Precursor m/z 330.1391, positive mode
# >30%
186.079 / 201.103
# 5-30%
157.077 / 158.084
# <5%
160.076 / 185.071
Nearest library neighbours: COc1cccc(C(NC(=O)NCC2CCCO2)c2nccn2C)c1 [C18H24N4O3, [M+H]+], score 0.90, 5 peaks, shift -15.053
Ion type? [M+H]+
Neutral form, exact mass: 329.1310
Formulas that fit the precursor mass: C13H20FN5O2S (-1.1 ppm), C17H25Cl2NO (+1.5 ppm), C16H19N5OS (+2.4 ppm), C12H24FNO6S (+3.0 ppm), C13H29ClNO2PS (-8.2 ppm); 46 CHNOPSFCl formulas within 10 ppm
From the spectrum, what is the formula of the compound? C16H19N5OS
Which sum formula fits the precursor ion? C16H20N5OS+
Write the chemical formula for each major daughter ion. 201.103 C12H13N2O+, 158.084 C10H10N2+, 157.077 C10H9N2+
Moieties: methoxy, benzene ring, imidazole
What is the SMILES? CCc1nsc(NC(c2cccc(OC)c2)c2nccn2C)n1
Record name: 3-ethyl-N-[(3-methoxyphenyl)(1-methyl-1H-imidazol-2-yl)methyl]-1,2,4-thiadiazol-5-amine
Which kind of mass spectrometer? Bruker timsTOF Pro 2
Energy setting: 40 eV
CCS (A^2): 177.7
